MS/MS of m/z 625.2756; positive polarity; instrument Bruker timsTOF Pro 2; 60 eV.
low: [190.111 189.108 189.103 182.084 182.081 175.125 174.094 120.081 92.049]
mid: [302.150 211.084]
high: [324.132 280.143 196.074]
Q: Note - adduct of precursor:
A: [2M+Na]+
Q: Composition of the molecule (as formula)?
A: C16H19N3O3
Q: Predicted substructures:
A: lactam, benzene ring
Q: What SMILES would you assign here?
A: CCCc1nn(C2CCN(c3ccc(C)cc3)C2=O)c(=O)o1
